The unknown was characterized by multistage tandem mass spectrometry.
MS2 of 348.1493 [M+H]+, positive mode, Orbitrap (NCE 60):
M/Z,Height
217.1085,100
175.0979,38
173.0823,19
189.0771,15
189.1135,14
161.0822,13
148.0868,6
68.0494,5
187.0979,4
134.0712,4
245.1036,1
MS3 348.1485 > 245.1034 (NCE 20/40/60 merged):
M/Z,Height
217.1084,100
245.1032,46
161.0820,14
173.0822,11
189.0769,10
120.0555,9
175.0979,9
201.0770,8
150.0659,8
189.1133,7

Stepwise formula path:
C16H22N5O2S+ -(C4H9NS)-> C12H13N4O2+
Q: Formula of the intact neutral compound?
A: C16H21N5O2S
Q: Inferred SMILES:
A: Cc1cc2c(N3CCOC(C(=O)N4CCSCC4)C3)nccn2n1
